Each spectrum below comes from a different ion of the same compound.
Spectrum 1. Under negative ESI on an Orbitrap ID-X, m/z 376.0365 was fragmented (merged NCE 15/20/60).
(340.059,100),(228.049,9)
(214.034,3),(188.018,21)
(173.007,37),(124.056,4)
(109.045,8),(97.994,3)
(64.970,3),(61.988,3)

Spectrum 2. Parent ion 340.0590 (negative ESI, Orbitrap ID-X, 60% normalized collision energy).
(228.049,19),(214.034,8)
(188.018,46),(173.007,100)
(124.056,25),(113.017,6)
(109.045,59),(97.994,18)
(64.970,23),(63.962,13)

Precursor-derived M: 341.0671 from 376.0365 as [M+Cl]-, 341.0663 from 340.0590 as [M-H]-.
Formula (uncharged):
C14H16FN3O2S2
Which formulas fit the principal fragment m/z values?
from the [M+Cl]- precursor, 340.059 C14H15FN3O2S2-; 109.045 C7H6F-; 64.970 HO2S-
Inferred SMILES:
Fc1ccc(S(=O)(=O)NC2CCN(c3nccs3)C2)cc1C
